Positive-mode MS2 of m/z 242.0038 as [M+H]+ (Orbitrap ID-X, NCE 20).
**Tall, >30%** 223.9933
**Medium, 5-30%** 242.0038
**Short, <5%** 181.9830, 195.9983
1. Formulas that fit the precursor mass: C10H8ClNO2S (+0.4 ppm), C8H2ClF2N5 (-0.6 ppm), C9H8NO3PS (+1.1 ppm), C6H6F3N3S2 (+4.1 ppm), C7H9ClFNO3S (-4.3 ppm); 11 CHNOPSFCl formulas within 5 ppm
2. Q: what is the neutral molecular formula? C10H8ClNO2S
3. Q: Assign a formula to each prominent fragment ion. 223.9933 C10H7ClNOS+; 195.9983 C9H7ClNS+
4. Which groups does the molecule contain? carboxylic acid; benzene ring; thiazole; aryl chloride
5. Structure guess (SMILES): O=C(O)CCc1nc2cc(Cl)ccc2s1
